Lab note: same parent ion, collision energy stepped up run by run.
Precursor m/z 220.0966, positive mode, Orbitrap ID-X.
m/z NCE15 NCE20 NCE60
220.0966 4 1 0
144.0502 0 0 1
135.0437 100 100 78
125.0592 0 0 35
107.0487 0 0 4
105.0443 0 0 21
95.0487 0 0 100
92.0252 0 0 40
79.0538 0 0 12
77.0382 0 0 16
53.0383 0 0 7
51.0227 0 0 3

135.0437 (C8H7O2+) dominates at low energy and 95.0487 (C6H7O+) at high energy.
The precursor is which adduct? [M+H]+. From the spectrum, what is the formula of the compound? C12H13NO3. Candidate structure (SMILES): COc1ccc(C(=O)N2CCCC2=O)cc1. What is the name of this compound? aniracetam.
